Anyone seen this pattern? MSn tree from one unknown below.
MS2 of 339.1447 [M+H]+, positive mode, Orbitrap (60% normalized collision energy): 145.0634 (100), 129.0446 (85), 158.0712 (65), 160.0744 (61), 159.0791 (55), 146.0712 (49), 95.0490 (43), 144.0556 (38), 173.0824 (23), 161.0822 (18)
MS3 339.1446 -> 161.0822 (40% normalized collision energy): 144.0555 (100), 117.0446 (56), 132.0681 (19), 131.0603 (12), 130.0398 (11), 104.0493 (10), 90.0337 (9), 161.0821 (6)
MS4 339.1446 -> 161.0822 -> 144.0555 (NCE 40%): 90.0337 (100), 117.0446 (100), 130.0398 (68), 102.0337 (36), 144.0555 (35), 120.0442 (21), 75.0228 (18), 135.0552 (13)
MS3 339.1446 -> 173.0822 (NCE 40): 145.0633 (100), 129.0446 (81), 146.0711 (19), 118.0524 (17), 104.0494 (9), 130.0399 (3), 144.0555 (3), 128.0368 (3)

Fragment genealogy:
C18H19N4O3+ -(C10H10O3)-> C8H9N4+ -(H3N)-> C8H6N3+
C18H19N4O3+ -(C9H10O3)-> C9H9N4+
Molecular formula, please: C18H18N4O3. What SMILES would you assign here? CCOc1ccccc1OCC(=O)NN=C1N=C(N)c2ccccc21.
